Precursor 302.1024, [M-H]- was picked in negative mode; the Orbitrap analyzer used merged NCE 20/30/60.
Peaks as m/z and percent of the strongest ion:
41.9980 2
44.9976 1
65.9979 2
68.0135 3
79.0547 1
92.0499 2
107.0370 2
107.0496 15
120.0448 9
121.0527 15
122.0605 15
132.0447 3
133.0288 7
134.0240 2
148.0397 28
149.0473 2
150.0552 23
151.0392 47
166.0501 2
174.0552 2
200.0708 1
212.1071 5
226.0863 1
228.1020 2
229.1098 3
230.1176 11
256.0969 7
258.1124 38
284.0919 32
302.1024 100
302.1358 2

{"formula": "C16H17NO5", "smiles": "Cc1cc2c(cc1NC(=O)C1CC=CCC1C(=O)O)OCO2"}
